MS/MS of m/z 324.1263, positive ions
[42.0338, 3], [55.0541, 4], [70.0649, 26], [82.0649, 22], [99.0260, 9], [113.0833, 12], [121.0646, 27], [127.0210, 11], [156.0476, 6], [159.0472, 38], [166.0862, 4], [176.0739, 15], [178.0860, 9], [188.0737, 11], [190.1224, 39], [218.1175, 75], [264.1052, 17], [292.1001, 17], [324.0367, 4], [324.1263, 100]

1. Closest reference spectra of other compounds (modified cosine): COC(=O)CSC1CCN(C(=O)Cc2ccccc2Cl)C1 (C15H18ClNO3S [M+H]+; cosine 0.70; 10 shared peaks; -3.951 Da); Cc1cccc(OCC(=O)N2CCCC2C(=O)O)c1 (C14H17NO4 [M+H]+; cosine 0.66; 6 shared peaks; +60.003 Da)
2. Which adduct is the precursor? [M+H]+
3. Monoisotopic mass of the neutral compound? 323.1191
4. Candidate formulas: C16H21NO4S (-0.3 ppm), C11H19ClF5N3 (+0.8 ppm), C9H21N7O2S2 (-2.4 ppm), C9H15F6N5O (+2.9 ppm); 23 CHNOPSFCl formulas within 5 ppm
5. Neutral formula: C16H21NO4S
6. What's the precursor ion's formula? C16H22NO4S+
7. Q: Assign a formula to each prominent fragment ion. 218.1175 C13H16NO2+; 190.1224 C12H16NO+; 159.0472 C7H11O2S+
8. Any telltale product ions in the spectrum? 70.0649 = pyrrolinium (proline/pyrrolidine immonium)
9. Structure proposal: COC(=O)CSC1CCN(C(=O)COc2ccc(C)cc2)C1
10. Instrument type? Orbitrap ID-X
11. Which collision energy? NCE 20
